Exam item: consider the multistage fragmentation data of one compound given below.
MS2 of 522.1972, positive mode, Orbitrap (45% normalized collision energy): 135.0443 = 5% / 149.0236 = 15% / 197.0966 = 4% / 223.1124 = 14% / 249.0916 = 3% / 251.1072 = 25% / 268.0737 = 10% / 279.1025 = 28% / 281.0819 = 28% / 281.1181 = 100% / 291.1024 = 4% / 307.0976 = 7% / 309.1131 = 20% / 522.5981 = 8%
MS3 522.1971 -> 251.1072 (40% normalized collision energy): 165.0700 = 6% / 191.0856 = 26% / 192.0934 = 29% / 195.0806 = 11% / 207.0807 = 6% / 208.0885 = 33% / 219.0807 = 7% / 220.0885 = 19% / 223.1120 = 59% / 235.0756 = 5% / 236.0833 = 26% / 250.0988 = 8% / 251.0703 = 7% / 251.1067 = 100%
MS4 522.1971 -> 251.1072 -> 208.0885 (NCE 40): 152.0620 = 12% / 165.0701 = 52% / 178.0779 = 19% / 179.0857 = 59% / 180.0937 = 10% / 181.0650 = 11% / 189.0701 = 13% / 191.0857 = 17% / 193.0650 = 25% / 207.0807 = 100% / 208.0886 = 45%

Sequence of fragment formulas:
C25H32NO11+ -(C8H17NO9)-> C17H15O2+ -(C2H3O)-> C15H12O+
{"adduct": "[M+NH4]+", "formula": "C25H28O11", "class": "Phenylpropanoids and polyketides / 2-arylbenzofuran flavonoids", "np_class": "Shikimates and Phenylpropanoids; Lignans; Neolignans", "smiles": "COc1cc(C(O)CCOC2OC(CO)C(O)C(O)C2O)cc2cc(-c3ccc4c(c3)OCO4)oc12", "reported_from": "Styrax obassis"}
